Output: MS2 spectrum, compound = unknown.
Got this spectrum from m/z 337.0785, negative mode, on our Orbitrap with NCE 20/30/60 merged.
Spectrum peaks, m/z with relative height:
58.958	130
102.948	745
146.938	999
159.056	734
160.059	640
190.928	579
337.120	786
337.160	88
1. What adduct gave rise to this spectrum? [M+Cl]-
2. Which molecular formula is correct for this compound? C16H18N2O2S
3. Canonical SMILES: O=C(NCc1cccs1)NCC1(O)CCc2ccccc21
